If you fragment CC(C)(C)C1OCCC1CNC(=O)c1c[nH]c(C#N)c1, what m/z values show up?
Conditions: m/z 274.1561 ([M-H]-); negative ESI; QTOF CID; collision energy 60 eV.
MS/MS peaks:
Peak m/z|norm. int.|assignment
90.0229|47|C5H2N2-
91.0308|100|C5H3N2-
116.0258|6|C6H2N3-
118.0174|9|C6H2N2O-
160.0508|6|C8H6N3O-
CCS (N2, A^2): 174.2
